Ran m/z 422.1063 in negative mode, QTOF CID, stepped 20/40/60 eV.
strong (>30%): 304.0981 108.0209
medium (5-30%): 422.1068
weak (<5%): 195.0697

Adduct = [M-H]-
Formula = C18H22ClN5O3S
Fragments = 304.0981 C14H15ClN5O-, 108.0209 C4H2N3O-
Groups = sulfone, aniline nitrogen, urea, benzene ring, piperazine, pyrazole, aryl chloride
Smiles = O=C(Nc1ccnn1C1CCS(=O)(=O)C1)N1CCN(c2cccc(Cl)c2)CC1
